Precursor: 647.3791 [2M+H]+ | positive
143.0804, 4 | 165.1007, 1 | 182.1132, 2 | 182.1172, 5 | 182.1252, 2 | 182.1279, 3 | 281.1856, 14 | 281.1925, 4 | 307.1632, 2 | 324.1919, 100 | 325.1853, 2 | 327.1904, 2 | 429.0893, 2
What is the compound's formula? C16H25N3O4. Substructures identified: amide; methoxy; urea; benzene ring. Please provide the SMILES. C(=O)(NCCc1ccc(OC)c(OC)c1)C(NC(N)=O)C(C)C. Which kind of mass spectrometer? Bruker timsTOF Pro 2. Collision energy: 20 eV. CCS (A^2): 236.7.
